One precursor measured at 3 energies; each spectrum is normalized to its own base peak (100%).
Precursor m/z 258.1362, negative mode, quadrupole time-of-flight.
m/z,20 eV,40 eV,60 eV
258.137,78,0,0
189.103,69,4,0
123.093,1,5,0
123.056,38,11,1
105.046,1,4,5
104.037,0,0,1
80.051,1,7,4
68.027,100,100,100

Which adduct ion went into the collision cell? [M-H]-. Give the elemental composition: C13H17N5O. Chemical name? 1-{[(2S)-1-(3-methyl-1H-pyrrole-2-carbonyl)pyrrolidin-2-yl]methyl}-1H-1,2,3-triazole. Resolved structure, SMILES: Cc1cc[nH]c1C(=O)N1CCCC1Cn1ccnn1.
